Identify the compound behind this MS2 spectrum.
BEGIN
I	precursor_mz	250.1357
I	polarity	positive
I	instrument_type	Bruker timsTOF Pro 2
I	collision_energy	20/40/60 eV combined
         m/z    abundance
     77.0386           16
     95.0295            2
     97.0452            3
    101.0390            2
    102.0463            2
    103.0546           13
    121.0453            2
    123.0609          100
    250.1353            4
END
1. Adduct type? [M+H]+
2. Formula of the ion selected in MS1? C13H17FN3O+
3. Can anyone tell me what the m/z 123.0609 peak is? C8H8F+
4. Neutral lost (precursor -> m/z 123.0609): C5H9N3O
5. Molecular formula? C13H16FN3O
6. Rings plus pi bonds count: 7
7. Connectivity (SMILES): Cc1cc(F)ccc1CNc1nnc(C(C)C)o1
8. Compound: N-[(4-fluoro-2-methylphenyl)methyl]-5-(propan-2-yl)-1,3,4-oxadiazol-2-amine
